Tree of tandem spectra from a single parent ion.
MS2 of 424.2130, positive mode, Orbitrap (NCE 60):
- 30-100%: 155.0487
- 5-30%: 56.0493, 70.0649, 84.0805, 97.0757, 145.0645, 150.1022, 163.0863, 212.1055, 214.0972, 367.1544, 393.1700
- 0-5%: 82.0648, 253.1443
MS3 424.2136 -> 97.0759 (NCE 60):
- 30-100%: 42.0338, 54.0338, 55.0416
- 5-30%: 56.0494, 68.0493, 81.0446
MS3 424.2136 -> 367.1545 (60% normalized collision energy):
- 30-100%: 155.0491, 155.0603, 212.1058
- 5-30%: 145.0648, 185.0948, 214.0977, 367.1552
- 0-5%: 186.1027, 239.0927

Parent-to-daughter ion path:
C26H26N5O+ -(C21H17N3O)-> C5H9N2+
C26H26N5O+ -(C3H7N)-> C23H19N4O+
Q: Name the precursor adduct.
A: [M+H]+
Q: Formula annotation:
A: C26H25N5O
Q: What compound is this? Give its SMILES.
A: c1cccc2c(C(=O)Nc3ccc(-c4ccc(N5CCN(C)CC5)nn4)cc3)cccc12
